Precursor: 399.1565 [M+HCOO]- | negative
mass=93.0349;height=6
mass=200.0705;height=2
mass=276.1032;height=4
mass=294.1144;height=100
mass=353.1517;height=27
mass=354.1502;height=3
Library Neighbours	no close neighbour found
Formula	C20H22N2O4
Groups	amide; alcohol; benzene ring; piperidine
Smiles	NC(=O)CC1(O)CCCN(C(=O)c2cccc(Oc3ccccc3)c2)C1
Name	2-[3-hydroxy-1-(3-phenoxybenzoyl)piperidin-3-yl]acetamide
Instrument	Bruker timsTOF Pro 2
Collision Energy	stepped 20/40/60 eV
Ccs	190.7
